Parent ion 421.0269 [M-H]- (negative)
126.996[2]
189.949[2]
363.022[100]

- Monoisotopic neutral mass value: 422.0339
- Suggest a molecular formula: C18H15ClN2O6S
- Formula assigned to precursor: C18H14ClN2O6S-
- Putative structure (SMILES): N(c1ccc(OC)c2cccnc12)S(=O)(=O)c1ccc(OCC(=O)O)c(Cl)c1
- Which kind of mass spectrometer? Bruker timsTOF Pro 2
- Energy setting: 20 eV
- Collision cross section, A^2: 189.9
